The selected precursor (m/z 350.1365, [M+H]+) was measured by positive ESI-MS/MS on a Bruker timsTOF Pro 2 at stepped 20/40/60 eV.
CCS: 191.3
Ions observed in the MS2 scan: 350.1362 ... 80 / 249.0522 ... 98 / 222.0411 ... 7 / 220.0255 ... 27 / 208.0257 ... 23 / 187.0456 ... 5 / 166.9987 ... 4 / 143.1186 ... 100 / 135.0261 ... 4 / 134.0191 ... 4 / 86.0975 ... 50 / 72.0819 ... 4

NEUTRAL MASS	349.1283
PRECURSOR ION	C17H24N3OS2+
FRAGMENTS	249.0522 C12H13N2S2+, 222.0411 C11H12NS2+, 220.0255 C11H10NS2+, 208.0257 C10H10NS2+, 143.1186 C7H15N2O+, 135.0261 C8H7S+, 86.0975 C5H12N+, 72.0819 C4H10N+
FORMULA	C17H23N3OS2
RDBE	8
GROUPS	amide; tertiary amine; thiophene; thiazole
SMILES	c1(-c2csc(C)n2)cc2c(s1)CCN(CC(=O)N(CC)CC)C2
NAME	N,N-diethyl-2-[2-(2-methyl-1,3-thiazol-4-yl)-4H,5H,6H,7H-thieno[3,2-c]pyridin-5-yl]acetamide
